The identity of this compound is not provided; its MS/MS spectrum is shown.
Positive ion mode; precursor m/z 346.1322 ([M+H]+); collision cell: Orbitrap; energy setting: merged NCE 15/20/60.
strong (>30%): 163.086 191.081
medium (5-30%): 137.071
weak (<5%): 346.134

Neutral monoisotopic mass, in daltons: 345.1244
Any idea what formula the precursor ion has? C18H21ClN3O2+
Annotated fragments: 191.081 C10H11N2O2+, 163.086 C9H11N2O+, 137.071 C7H9N2O+
Annotate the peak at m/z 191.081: C10H11N2O2+
Name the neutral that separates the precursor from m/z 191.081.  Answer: C8H10ClN
Chemical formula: C18H20ClN3O2
Note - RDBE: 10
What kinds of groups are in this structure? amide, benzene ring, aryl chloride
In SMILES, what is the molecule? CC(C(=O)NCCc1ccc(Cl)cc1)n1nc2c(cc1=O)CCC2
